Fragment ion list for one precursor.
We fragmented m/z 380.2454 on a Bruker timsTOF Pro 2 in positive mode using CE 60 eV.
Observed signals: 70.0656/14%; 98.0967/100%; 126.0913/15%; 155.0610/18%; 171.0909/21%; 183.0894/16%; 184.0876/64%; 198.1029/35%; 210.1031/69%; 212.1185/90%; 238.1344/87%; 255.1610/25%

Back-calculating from [M+H]+, 380.2454 - 1.0073 yields a neutral mass of 379.2381 Da.
24 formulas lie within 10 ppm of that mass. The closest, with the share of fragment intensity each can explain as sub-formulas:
C22H29N5O +2.4 ppm, 97%
C14H33N7O3S +4.1 ppm, 50%
C21H33NO5 +5.9 ppm, 35%
C19H35F2NO2S +6.5 ppm, 35%
C22H34FNOS +9.5 ppm, 62%
The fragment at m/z 155.0610 argues against C22H34FNOS, since only C22H29N5O gives a fit, namely C10H7N2+.
Formula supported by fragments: C22H29N5O, +2.4 ppm, RDBE 11.
Subformula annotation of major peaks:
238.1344 C15H16N3+, loss of C7H14N2O
212.1185 C13H14N3+, loss of C9H16N2O
210.1031 C13H12N3+, loss of C9H18N2O
184.0876 C11H10N3+, loss of C11H20N2O
98.0967 C6H12N+, loss of C16H18N4O
Give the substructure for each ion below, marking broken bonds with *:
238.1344 *CCCN(CC*)c1ccc(-c2ccccc2)nn1
98.0967 *C1CCCNC1C
It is 1-[(2R,3R)-2-methylpiperidine-3-carbonyl]-4-(6-phenylpyridazin-3-yl)-1,4-diazepane, C22H29N5O; SMILES string N1(C(=O)C2CCCNC2C)CCCN(c2ccc(-c3ccccc3)nn2)CC1.
